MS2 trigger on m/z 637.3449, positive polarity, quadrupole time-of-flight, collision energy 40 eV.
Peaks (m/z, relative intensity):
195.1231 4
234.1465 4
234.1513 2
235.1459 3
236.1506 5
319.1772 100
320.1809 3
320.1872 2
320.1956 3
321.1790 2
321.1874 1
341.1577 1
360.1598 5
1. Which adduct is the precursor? [2M+H]+
2. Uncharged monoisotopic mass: 318.1692
3. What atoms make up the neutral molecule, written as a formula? C16H22N4O3
4. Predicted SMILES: C1(c2nc(=O)[nH][nH]2)CCCCN1CCOc1ccc(OC)cc1
